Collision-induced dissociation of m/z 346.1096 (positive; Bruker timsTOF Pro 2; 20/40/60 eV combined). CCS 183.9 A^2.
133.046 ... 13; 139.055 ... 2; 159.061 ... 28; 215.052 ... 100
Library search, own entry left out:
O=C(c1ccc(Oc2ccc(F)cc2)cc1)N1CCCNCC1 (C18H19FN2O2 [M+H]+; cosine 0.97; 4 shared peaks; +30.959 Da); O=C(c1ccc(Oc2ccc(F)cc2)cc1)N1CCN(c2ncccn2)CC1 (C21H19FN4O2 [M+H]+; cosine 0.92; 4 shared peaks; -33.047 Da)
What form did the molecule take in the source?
[M+H]+
What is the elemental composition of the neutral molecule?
C18H16FNO5
Annotation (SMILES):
O=C(O)C1COCCN1C(=O)c1ccc(Oc2cccc(F)c2)cc1
